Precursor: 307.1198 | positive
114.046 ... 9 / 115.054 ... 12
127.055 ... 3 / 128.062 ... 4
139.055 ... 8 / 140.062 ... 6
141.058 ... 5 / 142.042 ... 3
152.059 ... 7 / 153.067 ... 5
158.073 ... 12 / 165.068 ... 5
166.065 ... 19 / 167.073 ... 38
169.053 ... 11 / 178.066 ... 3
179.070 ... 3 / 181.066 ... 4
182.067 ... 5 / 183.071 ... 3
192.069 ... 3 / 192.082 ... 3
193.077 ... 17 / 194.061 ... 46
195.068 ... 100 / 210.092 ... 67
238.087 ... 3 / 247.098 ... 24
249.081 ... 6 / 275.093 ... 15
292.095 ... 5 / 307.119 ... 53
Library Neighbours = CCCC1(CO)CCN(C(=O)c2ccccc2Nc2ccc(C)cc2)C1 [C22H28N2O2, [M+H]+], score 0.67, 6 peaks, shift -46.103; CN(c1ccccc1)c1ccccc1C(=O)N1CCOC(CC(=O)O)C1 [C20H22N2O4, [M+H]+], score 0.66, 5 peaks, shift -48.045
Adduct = [M+H]+
Candidate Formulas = C14H23FO2S2 (+0.6 ppm), C9H16ClFN8O (+1.8 ppm), C17H14N4O2 (+2.8 ppm); 45 CHNOPSFCl formulas within 10 ppm
Formula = C17H14N4O2
Fragments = 275.093 C16H11N4O+; 247.098 C15H11N4+; 210.092 C14H12NO+; 194.061 C13H8NO+; 167.073 C12H9N+; 166.065 C12H8N+; 115.054 C9H7+; 114.046 C9H6+
Smiles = COc1ccc2ccccc2c1-c1cc(Cn2cncn2)on1
Instrument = Bruker timsTOF Pro 2
Collision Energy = 20/40/60 eV combined
Ccs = 181.5
